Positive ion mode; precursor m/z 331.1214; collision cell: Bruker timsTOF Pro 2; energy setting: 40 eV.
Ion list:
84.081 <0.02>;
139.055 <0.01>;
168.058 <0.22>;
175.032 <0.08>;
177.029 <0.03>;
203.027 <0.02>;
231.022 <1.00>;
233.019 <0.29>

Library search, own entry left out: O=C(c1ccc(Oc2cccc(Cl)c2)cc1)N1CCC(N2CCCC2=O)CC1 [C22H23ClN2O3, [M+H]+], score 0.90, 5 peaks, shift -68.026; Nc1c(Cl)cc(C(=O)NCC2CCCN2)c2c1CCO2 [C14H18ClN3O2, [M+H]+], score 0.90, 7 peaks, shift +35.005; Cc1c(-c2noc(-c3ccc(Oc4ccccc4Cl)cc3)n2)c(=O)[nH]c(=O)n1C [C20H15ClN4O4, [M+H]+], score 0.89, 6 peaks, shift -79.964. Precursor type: [M+H]+. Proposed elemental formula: C18H19ClN2O2. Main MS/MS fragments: 231.022 C13H8ClO2+; 175.032 C11H8Cl+. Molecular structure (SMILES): C(=O)(c1ccc(Oc2cccc(Cl)c2)cc1)N1CCCC(N)C1. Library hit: 1-[4-(3-chlorophenoxy)benzoyl]piperidin-3-amine.
